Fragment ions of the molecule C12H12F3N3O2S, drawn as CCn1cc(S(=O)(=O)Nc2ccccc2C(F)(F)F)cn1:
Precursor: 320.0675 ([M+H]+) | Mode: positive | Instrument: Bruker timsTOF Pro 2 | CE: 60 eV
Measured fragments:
81.0451 31 C4H5N2+
95.0609 12 C5H7N2+
96.0687 100 C5H8N2+
102.0343 6
114.0282 61
122.0401 6 C7H5FN+
133.0453 16
140.0318 6
141.0394 56
161.0498 6
168.0563 5
170.0720 7
